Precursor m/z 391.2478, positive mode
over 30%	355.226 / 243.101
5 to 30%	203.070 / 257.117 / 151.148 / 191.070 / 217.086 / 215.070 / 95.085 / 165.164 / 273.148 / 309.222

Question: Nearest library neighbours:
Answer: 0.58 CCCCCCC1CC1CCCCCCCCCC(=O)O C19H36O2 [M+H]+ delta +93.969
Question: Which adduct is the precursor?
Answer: [M+H]+
Question: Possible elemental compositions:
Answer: C23H34O5 (-0.3 ppm), C16H34N6O3S (-2.0 ppm), C16H31F5N4O (-3.3 ppm); 18 CHNOPSFCl formulas within 5 ppm
Question: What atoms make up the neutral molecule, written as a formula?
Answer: C23H34O5
Question: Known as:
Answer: Treprostinil
Question: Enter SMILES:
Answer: CCCCCC(O)CCC1C(O)CC2Cc3c(cccc3OCC(=O)O)CC21
Question: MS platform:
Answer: Orbitrap ID-X
Question: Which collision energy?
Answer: NCE 15
